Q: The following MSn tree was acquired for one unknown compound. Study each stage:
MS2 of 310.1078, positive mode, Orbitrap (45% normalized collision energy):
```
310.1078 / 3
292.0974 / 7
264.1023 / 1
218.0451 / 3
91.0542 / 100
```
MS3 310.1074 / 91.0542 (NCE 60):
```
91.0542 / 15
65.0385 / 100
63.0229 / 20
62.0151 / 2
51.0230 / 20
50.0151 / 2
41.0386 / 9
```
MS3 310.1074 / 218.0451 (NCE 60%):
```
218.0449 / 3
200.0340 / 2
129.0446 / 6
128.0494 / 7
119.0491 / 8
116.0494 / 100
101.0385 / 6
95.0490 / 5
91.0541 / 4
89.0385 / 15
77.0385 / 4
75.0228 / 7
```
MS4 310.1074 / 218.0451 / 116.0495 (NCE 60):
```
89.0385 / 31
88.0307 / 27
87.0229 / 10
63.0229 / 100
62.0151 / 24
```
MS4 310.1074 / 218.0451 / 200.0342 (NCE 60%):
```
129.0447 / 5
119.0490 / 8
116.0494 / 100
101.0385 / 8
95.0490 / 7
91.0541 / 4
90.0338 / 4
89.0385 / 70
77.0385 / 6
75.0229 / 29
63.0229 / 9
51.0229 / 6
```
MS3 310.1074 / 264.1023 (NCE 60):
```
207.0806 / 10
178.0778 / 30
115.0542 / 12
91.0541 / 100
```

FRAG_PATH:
C18H16NO4+, minus C11H9NO4 gives C7H7+
C18H16NO4+, minus C7H8 gives C11H8NO4+, minus H2O gives C11H6NO3+
C18H16NO4+, minus CH2O2 gives C17H14NO2+
ADDUCT	[M+H]+
FORMULA	C18H15NO4
CLASS	Phenylpropanoids and polyketides > Coumarins and derivatives
NAME	7ACC2
SMILES	CN(Cc1ccccc1)c1ccc2cc(C(=O)O)c(=O)oc2c1
